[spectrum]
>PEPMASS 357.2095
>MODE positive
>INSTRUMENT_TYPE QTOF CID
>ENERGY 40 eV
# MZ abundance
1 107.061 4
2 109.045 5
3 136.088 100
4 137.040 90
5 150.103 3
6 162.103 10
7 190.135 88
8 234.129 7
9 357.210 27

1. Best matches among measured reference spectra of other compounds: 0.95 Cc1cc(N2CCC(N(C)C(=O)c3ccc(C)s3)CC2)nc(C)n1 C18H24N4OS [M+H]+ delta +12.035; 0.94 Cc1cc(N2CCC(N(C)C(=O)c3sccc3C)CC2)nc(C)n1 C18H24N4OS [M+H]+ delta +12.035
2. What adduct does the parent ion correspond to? [M+H]+
3. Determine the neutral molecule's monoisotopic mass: 356.2012
4. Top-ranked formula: C20H25FN4O
5. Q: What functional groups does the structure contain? amide; benzene ring; piperidine; pyrimidine; aryl fluoride
6. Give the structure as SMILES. Cc1cc(N2CCC(N(C)C(=O)c3ccc(F)c(C)c3)CC2)nc(C)n1
7. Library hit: N-[1-(2,6-dimethylpyrimidin-4-yl)piperidin-4-yl]-4-fluoro-N,3-dimethylbenzamide
